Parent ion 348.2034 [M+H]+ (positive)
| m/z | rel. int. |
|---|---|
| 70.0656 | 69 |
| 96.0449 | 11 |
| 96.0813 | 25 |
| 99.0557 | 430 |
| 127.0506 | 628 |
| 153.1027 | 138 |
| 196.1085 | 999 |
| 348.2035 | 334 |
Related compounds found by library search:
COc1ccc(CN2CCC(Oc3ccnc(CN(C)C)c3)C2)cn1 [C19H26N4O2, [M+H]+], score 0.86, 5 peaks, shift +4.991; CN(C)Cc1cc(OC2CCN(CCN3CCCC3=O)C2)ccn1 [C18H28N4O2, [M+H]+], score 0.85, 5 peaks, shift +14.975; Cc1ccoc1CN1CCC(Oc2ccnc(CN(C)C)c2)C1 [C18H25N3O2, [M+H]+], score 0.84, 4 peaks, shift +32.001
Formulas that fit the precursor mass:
C17H25N5O3 (+1.1 ppm), C14H26FN5O4 (-2.2 ppm), C16H30ClN3O3 (-4.2 ppm), C16H29NO7 (+5.0 ppm), C17H30FNO3S (+8.9 ppm); 22 CHNOPSFCl formulas within 10 ppm
Formula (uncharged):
C17H25N5O3
Which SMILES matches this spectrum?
CN(C)Cc1cc(OC2CCN(CCN3C(=O)CNC3=O)C2)ccn1
Instrument:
Bruker timsTOF Pro 2
Collision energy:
20/40/60 eV combined
Collision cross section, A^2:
183.4
